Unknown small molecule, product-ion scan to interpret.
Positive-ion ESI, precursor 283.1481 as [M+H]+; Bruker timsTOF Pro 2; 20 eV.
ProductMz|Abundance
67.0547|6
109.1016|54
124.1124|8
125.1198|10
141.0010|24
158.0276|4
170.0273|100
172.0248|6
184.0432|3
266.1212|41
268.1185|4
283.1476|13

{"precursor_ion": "C14H23N2O2S+", "formula": "C14H22N2O2S", "rdbe": "5", "smiles": "NC1(CNS(=O)(=O)c2ccccc2)CCCCCC1"}
